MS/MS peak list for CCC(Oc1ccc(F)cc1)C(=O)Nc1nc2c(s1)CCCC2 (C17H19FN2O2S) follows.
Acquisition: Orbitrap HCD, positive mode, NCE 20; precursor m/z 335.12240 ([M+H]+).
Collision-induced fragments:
335.12228	999
224.09769	111
223.08983	37
209.07459	36
195.09525	211
181.04311	443
155.06361	66
